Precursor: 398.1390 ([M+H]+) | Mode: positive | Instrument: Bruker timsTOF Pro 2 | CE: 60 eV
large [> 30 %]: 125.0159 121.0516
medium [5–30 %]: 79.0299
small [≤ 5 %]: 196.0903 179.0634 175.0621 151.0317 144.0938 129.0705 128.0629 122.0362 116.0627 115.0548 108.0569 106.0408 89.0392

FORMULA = C20H20ClN5O2
SMILES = c1ccc(CC2CCCN2C(=O)CCc2nc(-c3ncccn3)no2)c(Cl)c1
